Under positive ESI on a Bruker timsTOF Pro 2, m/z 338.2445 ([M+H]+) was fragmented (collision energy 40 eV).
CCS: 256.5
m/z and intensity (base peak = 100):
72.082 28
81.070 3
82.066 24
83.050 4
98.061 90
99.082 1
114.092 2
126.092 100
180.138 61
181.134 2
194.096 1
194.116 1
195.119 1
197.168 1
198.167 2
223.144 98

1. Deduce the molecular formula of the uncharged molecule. C18H31N3O3
2. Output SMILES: O=C(CC1CCN(C(=O)NC2CCC(O)CC2)CC1)N1CCCC1
